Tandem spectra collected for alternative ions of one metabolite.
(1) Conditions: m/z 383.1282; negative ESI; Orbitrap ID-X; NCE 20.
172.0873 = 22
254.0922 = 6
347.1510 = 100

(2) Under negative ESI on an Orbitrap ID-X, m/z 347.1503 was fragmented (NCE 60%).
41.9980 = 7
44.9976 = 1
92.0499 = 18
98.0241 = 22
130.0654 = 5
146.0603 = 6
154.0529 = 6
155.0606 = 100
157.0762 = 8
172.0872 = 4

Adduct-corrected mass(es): 348.1588 from 383.1282 as [M+Cl]-; 348.1576 from 347.1503 as [M-H]-.
Empirical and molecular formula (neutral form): C20H20N4O2. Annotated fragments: from the [M+Cl]- precursor, 347.1510 C20H19N4O2-; 172.0873 C10H10N3-. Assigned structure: Cc1[nH]c2ccccc2c1C=NNC(=O)CCC(=O)Nc1ccccc1.
